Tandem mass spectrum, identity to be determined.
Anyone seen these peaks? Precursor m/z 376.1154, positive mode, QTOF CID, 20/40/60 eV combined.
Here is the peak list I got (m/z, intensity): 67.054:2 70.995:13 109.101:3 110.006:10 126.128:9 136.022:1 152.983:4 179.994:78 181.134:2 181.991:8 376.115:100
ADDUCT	[M+H]+
NEUTRAL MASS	375.1075
PRECURSOR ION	C18H22N3O2S2+
FRAGMENTS	179.994 C8H6NS2+; 126.128 C8H16N+
FORMULA	C18H21N3O2S2
RDBE	10
GROUPS	imide; urea; thiophene; thiazole
SMILES	s1cc(CN2C(=O)NC3(CCC(CC)CC3)C2=O)nc1-c1cccs1
